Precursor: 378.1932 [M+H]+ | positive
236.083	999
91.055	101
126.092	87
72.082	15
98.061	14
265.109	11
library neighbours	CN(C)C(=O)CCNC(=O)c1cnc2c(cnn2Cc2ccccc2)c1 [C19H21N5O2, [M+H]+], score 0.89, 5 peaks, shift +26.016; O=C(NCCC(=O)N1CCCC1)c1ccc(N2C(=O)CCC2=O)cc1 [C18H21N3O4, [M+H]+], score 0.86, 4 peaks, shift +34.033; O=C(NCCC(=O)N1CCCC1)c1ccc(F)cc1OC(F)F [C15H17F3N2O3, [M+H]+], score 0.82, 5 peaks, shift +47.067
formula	C21H23N5O2
diagnostic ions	91.055 = benzyl/tropylium
smiles	O=C(NCCC(=O)N1CCCC1)c1cnc2c(cnn2Cc2ccccc2)c1
instrument	Bruker timsTOF Pro 2
collision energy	40 eV
ccs	204.2
